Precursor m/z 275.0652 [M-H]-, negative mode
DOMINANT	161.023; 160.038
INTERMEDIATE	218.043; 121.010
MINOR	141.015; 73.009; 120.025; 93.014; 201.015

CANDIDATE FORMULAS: C11H11F3N2O3 (+1.1 ppm), C8H13ClN6O3 (-4.7 ppm), C11H17ClN2O2S (+9.2 ppm), C9H10F6N2O (+9.9 ppm); 39 CHNOPSFCl formulas within 10 ppm
FORMULA: C11H11F3N2O3
PRECURSOR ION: C11H10F3N2O3-
FRAGMENTS: 218.043 C9H7F3NO2-, 161.023 C7H4F3O-, 141.015 C7H3F2O-, 121.010 C7H2FO-
NAME: 3-methyl-1-{2-[3-(trifluoromethyl)phenoxy]acetyl}urea
SMILES: FC(F)(F)c1cccc(OCC(=O)NC(=O)NC)c1
INSTRUMENT: Bruker timsTOF Pro 2
COLLISION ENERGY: stepped 20/40/60 eV
CCS: 159.9
